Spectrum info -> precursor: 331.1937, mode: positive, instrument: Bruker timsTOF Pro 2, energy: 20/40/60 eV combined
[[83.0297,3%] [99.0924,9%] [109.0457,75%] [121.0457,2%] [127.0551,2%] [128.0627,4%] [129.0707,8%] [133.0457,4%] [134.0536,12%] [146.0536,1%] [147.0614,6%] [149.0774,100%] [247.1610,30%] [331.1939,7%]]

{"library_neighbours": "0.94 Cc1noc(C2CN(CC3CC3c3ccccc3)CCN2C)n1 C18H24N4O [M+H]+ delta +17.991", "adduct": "[M+H]+", "candidate_formulas": "C18H23FN4O (+2.5 ppm), C11H20F2N10 (+7.2 ppm), C12H28ClFN4O3 (+9.2 ppm); 29 CHNOPSFCl formulas within 10 ppm", "formula": "C18H23FN4O", "diagnostic_ions": "109.0457 = fluorobenzyl", "smiles": "Cc1noc(C2CN(CC3CC3c3ccc(F)cc3)CCN2C)n1"}
